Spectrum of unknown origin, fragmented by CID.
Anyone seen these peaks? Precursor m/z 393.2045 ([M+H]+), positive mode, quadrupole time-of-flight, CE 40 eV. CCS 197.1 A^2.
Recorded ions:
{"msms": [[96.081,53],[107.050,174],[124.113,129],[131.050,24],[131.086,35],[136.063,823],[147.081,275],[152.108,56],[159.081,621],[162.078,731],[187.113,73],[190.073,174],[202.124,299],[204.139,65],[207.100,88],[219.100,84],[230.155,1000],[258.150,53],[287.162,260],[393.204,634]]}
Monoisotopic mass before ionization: 392.1961. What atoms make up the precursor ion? C21H25N6O2+. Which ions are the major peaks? 287.162 C14H19N6O+; 230.155 C15H20NO+; 202.124 C13H16NO+; 190.073 C8H8N5O+; 162.078 C7H8N5+; 159.081 C11H11O+; 147.081 C10H11O+; 136.063 C5H6N5+. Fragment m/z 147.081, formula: C10H11O+. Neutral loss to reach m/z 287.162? C7H6O. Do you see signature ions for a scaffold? 136.063 = protonated adenine. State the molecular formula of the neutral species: C21H24N6O2. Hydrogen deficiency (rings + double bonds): 13. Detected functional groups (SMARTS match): amide; aniline nitrogen; benzene ring; piperidine; imidazole; pyrimidine. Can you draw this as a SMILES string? CC(C(=O)N1CCC2(CCc3ccccc3O2)CC1)n1cnc2c(N)ncnc21. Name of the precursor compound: 2-(6-amino-9H-purin-9-yl)-1-{3,4-dihydrospiro[1-benzopyran-2,4'-piperidin]-1'-yl}propan-1-one.
